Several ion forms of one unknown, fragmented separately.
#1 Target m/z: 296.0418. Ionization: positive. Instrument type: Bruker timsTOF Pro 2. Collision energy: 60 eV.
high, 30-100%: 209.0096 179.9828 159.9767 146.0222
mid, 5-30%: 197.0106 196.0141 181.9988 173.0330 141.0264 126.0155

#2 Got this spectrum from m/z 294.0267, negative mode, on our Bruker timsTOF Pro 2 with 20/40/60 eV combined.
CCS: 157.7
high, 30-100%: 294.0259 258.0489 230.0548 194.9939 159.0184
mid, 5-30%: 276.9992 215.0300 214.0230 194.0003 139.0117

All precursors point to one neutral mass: 295.0345 from 296.0418 as [M+H]+, 295.0340 from 294.0267 as [M-H]-.
Question: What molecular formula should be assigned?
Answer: C10H9ClF3N3O2
Question: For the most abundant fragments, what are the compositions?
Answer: from the [M-H]- precursor, 258.0489 C10H7F3N3O2-; 230.0548 C9H7F3N3O-; 194.9939 C6H3ClF3N2-; 159.0184 C6H2F3N2-; 139.0117 C6HF2N2-
Question: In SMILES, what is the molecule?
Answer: NC(=O)C1(O)CN(c2ncc(C(F)(F)F)cc2Cl)C1
Question: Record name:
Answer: 1-[3-chloro-5-(trifluoromethyl)pyridin-2-yl]-3-hydroxyazetidine-3-carboxamide
